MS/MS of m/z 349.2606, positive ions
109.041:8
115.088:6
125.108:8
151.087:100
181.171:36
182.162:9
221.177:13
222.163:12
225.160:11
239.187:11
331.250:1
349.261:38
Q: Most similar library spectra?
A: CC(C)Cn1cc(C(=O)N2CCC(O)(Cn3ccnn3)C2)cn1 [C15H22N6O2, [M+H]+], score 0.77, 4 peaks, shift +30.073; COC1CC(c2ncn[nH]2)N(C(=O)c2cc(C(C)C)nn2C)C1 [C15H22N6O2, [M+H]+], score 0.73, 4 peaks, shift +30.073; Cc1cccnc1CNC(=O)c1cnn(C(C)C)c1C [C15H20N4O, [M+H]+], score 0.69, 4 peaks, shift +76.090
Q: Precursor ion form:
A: [M+H]+
Q: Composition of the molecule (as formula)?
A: C19H32N4O2
Q: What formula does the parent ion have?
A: C19H33N4O2+
Q: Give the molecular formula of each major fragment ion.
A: 221.177 C12H21N4+; 181.171 C11H21N2+; 151.087 C8H11N2O+
Q: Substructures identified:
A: amide, pyrazole
Q: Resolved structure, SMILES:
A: Cc1nn(C(C)C)cc1C(=O)NC(C)C(C)NC(=O)C1CCCCC1
Q: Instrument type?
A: Bruker timsTOF Pro 2
Q: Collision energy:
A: 20 eV
Q: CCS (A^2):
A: 195.8
